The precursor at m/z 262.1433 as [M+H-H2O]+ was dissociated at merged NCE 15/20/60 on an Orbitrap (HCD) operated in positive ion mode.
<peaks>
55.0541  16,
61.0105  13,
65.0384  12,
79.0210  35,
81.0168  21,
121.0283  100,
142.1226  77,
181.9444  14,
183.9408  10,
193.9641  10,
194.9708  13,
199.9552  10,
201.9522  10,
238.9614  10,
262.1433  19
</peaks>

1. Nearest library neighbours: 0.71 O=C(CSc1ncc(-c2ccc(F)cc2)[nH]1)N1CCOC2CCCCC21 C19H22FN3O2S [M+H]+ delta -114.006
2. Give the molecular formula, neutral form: C15H21NO4
3. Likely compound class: Benzoic acids and derivatives
4. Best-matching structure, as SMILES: O=C(O)CCCCCCCNC(=O)c1ccccc1O
5. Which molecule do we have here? Salcaprozic acid
